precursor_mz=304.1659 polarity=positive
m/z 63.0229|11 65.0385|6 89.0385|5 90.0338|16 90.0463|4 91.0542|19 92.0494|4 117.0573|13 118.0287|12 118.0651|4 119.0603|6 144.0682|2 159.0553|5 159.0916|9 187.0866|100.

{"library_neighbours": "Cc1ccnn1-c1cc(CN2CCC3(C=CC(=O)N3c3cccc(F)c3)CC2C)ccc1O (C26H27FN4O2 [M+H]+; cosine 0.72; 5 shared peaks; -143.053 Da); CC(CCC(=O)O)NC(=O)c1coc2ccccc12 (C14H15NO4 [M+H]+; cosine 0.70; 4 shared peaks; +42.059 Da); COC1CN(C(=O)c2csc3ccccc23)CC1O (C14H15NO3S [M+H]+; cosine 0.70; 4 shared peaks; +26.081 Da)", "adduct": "[M+H]+", "candidate_formulas": "C16H21N3O3 (+1.1 ppm), C14H23F2N3S (+1.8 ppm), C13H25ClF3NO (+3.1 ppm), C12H25F3NO2P (+3.7 ppm), C15H26ClNO3 (-4.9 ppm); 12 CHNOPSFCl formulas within 5 ppm", "formula": "C16H21N3O3", "fragments": "187.0866 C11H11N2O+; 159.0916 C10H11N2+; 159.0553 C9H7N2O+; 119.0603 C7H7N2+; 118.0287 C7H4NO+; 117.0573 C8H7N+; 90.0338 C6H4N+; 89.0385 C7H5+", "smiles": "COC(=O)CCCNC(=O)c1ccc(N2CCC(C)=N2)cc1", "instrument": "Orbitrap ID-X, MSn scans merged into one pseudo-MS2", "collision_energy": "NCE 15/20/40/60 merged"}
